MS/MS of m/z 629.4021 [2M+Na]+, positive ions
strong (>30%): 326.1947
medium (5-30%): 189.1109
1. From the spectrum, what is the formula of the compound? C16H25N5O
2. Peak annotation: 326.1947 C16H25N5NaO+; 189.1109 C8H14N4Na+
3. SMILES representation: n1cc[nH]c1C1CN(C(=O)NCCC2=CCCC2)CCN1C
4. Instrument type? Bruker timsTOF Pro 2
5. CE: 40 eV
6. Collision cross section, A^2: 253.8
